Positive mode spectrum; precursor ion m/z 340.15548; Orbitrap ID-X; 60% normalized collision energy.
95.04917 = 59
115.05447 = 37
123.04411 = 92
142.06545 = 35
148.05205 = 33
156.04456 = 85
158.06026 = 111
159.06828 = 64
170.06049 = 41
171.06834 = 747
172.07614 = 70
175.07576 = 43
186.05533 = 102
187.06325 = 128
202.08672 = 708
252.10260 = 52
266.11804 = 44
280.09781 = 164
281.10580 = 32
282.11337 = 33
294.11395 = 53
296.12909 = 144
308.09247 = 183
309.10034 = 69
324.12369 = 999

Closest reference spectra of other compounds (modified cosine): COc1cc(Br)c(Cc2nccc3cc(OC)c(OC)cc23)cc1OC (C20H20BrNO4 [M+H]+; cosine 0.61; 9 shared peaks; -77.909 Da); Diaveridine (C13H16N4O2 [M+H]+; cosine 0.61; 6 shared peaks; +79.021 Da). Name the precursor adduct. [M+H]+. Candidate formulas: C21H17N5 (-0.6 ppm), C14H23F2NO6 (-3.4 ppm), C20H21NO4 (+3.4 ppm); 21 CHNOPSFCl formulas within 5 ppm. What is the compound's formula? C20H21NO4. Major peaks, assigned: 324.12369 C19H18NO4+, 296.12909 C18H18NO3+, 280.09781 C17H14NO3+, 202.08672 C12H12NO2+, 171.06834 C11H9NO+. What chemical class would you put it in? Organoheterocyclic compounds > Isoquinolines and derivatives > Benzylisoquinolines. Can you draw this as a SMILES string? COc1ccc(Cc2nccc3cc(OC)c(OC)cc23)cc1OC. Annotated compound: papaverine. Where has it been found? Papaver somniferum, Papaver triniifolium, Papaver armeniacum and 2 more.
